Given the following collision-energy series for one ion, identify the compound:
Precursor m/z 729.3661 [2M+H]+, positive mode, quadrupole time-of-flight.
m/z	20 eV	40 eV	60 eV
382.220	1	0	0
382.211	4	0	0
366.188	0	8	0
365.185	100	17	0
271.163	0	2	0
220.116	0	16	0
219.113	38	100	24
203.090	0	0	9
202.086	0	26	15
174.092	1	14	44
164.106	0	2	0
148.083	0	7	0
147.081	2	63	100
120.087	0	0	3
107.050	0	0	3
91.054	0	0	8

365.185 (C22H25N2O3+) dominates at low energy and 147.081 (C10H11O+) at high energy.
Question: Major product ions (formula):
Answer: 365.185 C22H25N2O3+; 219.113 C12H15N2O2+; 202.086 C12H12NO2+; 174.092 C11H12NO+; 147.081 C10H11O+
Question: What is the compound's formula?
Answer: C22H24N2O3
Question: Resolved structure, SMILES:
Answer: O=C(Cc1ccc(NC(=O)C2CC2)cc1)NC1CCCOc2ccccc21
